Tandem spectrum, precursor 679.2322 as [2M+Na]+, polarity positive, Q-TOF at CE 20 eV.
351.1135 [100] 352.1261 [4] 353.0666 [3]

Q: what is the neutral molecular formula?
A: C18H17FN2O3
